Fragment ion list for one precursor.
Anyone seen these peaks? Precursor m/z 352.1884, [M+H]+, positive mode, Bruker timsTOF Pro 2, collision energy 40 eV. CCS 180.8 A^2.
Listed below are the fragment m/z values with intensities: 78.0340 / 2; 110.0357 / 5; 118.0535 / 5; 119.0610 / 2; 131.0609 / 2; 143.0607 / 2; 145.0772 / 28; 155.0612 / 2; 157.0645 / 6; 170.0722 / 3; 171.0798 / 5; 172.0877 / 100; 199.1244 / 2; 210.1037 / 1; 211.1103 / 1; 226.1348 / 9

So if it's [M+H]+, the molecule itself is 352.1884 - 1.0073 = 351.1811 Da.
A 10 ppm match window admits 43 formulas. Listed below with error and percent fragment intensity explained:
C18H21N7O +1.0 ppm, 100%
C15H22FN7O2 -2.2 ppm, 99%
C16H26N5O2P -3.7 ppm, 99%
Chosen: C18H21N7O. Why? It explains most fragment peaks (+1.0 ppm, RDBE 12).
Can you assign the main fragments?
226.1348 C14H16N3+, loss of C4H6N4O
172.0877 C10H10N3+, loss of C8H12N4O
145.0772 C9H9N2+, loss of C9H13N5O
118.0535 C7H6N2+, loss of C11H16N5O
110.0357 C4H4N3O+, loss of C14H18N4
Observed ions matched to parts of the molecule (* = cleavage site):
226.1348 *Cc1cnn(-c2ccccn2)c1CC(C)(C)C*
172.0877 *Cc1cnn(-c2ccccn2)c1C*
110.0357 *C(=O)c1ncn(C)n1
Match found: C18H21N7O / C(=O)(c1ncn(C)n1)N1Cc2cnn(-c3ccccn3)c2CC(C)(C)C1
